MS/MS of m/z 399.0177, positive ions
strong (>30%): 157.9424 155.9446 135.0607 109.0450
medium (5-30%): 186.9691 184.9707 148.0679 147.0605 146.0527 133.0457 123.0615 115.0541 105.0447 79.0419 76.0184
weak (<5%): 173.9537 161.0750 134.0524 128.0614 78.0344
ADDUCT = [M+H]+
FORMULA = C16H16BrFN2O2S
FRAGMENTS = 155.9446 C5H3BrN+; 135.0607 C9H8F+; 115.0541 C9H7+; 109.0450 C7H6F+; 76.0184 C5H2N+
SMILES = CC1(c2ccc(F)cc2)CCN(S(=O)(=O)c2ncccc2Br)C1
INSTRUMENT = Bruker timsTOF Pro 2
COLLISION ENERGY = 60 eV
CCS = 171.3
